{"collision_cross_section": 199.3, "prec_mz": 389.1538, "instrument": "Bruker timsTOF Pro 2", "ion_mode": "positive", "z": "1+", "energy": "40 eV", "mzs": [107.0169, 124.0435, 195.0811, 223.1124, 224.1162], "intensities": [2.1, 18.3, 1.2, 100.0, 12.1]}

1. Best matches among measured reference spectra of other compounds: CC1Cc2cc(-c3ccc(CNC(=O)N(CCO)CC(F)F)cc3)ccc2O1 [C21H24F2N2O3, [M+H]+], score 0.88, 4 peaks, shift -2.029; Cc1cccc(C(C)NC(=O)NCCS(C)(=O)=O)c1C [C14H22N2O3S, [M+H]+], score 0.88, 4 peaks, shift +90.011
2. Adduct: [M+H]+
3. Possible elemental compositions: C19H22FN4O2P (+0.2 ppm), C15H19F3N6O3 (-1.4 ppm), C20H24N2O4S (+2.2 ppm); 125 CHNOPSFCl formulas within 10 ppm
4. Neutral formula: C20H24N2O4S
5. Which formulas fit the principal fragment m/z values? 223.1124 C16H15O+; 124.0435 C3H10NO2S+
6. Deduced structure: CC1Cc2cc(-c3ccc(CNC(=O)NCCS(C)(=O)=O)cc3)ccc2O1
